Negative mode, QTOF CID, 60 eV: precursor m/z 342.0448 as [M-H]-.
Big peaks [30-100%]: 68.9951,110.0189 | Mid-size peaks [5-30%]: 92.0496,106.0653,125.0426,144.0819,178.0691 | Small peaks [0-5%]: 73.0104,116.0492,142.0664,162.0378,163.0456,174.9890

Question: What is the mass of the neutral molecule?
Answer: 343.0524
Question: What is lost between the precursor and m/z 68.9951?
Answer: C11H15NO3S2
Question: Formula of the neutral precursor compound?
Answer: C12H16F3NO3S2
Question: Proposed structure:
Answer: c1(C)sc(C)cc1S(=O)(=O)NC1(C(F)(F)F)CCOCC1
Question: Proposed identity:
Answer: 2,5-dimethyl-N-[4-(trifluoromethyl)oxan-4-yl]thiophene-3-sulfonamide
